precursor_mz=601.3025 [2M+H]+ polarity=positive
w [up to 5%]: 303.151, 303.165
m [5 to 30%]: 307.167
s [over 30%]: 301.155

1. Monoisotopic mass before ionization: 300.1474
2. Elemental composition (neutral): C17H20N2O3
3. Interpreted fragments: 301.155 C17H21N2O3+
4. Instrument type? Bruker timsTOF Pro 2
5. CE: 20 eV
6. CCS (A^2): 238.1
